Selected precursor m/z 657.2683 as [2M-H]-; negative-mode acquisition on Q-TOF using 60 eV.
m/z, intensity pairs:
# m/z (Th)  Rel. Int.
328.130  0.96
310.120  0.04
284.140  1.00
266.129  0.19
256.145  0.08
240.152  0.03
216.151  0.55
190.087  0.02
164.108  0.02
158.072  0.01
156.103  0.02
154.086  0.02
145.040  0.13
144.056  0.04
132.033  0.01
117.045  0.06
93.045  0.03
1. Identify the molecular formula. C17H19N3O4
2. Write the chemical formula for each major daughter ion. 328.130 C17H18N3O4-; 284.140 C16H18N3O2-; 266.129 C16H16N3O-; 256.145 C15H18N3O-; 145.040 C8H5N2O-
3. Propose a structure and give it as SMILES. O=C(O)CCC1CCCN(C(=O)c2cnc3ccccn3c2=O)C1
